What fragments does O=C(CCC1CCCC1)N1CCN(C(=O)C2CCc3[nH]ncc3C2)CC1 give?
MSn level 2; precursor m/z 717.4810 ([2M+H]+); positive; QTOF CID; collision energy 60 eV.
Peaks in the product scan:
INTENSE: 211.182 235.156 359.245. MODERATE: 87.091 121.076. FAINT: 107.087 168.139 233.138.
